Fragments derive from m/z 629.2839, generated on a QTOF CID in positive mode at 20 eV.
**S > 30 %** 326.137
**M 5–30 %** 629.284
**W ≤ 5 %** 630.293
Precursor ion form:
[2M+Na]+
Proposed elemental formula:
C17H21NO4
